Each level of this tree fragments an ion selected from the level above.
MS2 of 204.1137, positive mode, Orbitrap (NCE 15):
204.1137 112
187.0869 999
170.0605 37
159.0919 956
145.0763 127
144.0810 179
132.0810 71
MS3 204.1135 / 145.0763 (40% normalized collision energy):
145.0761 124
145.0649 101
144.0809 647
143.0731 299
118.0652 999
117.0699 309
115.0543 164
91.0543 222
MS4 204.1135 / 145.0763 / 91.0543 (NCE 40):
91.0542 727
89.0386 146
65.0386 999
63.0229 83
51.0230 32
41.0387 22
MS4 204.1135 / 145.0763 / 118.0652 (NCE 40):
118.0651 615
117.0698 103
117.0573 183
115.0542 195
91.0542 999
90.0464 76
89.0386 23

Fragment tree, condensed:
C11H14N3O+, minus C2H5NO gives C9H9N2+, minus C2H2N2 gives C7H7+
C11H14N3O+, minus C2H5NO gives C9H9N2+, minus CHN gives C8H8N+
Which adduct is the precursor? [M+H]+. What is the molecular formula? C11H13N3O. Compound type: Indoles and derivatives / Tryptamines and derivatives. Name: L-Tryptophanamide. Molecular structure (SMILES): NC(=O)C(N)Cc1c[nH]c2ccccc12.
